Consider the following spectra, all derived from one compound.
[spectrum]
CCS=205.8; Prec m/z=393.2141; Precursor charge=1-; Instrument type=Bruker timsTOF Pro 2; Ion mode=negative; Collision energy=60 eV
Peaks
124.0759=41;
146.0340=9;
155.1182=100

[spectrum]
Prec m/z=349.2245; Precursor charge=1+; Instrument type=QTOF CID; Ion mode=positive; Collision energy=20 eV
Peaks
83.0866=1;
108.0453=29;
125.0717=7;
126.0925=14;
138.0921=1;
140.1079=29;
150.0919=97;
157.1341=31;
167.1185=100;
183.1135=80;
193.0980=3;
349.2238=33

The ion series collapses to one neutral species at 348.2159 from 393.2141 as [M+HCOO]-, 348.2172 from 349.2245 as [M+H]+.
FORMULA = C18H28N4O3
FRAGMENTS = from the [M+H]+ precursor, 183.1135 C9H15N2O2+, 167.1185 C9H15N2O+, 157.1341 C8H17N2O+, 150.0919 C9H12NO+, 140.1079 C8H14NO+
SMILES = CCCOc1ccc(CNC(=O)NC2CCC(C(=O)NC)CC2)cn1
NAME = N-methyl-4-({[(6-propoxypyridin-3-yl)methyl]carbamoyl}amino)cyclohexane-1-carboxamide
